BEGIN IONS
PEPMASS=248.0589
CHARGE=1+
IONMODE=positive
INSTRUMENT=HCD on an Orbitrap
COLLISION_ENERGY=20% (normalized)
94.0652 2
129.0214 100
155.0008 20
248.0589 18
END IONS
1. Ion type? [M+H]+
2. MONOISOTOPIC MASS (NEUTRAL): 247.0512
3. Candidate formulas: C5H9F4N5S (+0.6 ppm), C12H10ClN3O (+1.6 ppm), C11H10N3O2P (+2.3 ppm), C10H9N5OS (-4.7 ppm); 11 CHNOPSFCl formulas within 5 ppm
4. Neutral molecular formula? C12H10ClN3O
5. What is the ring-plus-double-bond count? 9
6. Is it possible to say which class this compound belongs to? Organoheterocyclic compounds > Pyridines and derivatives > Halopyridines
7. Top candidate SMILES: O=C(Nc1ccccc1)Nc1ccnc(Cl)c1
8. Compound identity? Forchlorfenuron
